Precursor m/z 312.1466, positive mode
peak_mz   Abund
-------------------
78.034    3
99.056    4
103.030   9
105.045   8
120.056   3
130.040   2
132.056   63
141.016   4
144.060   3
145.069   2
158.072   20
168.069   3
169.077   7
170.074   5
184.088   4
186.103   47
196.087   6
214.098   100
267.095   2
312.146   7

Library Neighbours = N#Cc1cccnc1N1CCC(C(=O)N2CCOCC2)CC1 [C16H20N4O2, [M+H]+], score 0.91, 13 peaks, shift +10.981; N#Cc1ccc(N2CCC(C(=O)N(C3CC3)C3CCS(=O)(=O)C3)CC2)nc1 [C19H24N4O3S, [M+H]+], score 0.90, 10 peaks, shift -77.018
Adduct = [M+H]+
Formula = C16H17N5O2
Precursor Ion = C16H18N5O2+
Fragments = 214.098 C12H12N3O+, 186.103 C11H12N3+, 158.072 C9H8N3+, 132.056 C7H6N3+, 103.030 C6H3N2+
Name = 1-(3-cyanopyridin-2-yl)-N-(5-methyl-1,2-oxazol-3-yl)piperidine-4-carboxamide
Smiles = Cc1cc(NC(=O)C2CCN(c3ncccc3C#N)CC2)no1
Instrument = Bruker timsTOF Pro 2
Collision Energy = 20/40/60 eV combined
Ccs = 169.8
